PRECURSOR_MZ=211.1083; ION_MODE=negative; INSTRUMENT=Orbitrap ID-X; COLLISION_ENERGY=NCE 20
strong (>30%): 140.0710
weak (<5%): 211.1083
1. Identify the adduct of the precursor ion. [M-H]-
2. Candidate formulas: C8H18F2N2S (-1.4 ppm), C5H17ClN6O (+1.6 ppm), C10H16N2O3 (-2.4 ppm)
3. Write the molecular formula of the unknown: C10H16N2O3
4. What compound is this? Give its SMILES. CCNC(=O)N1C2CCC(C2)C1C(=O)O
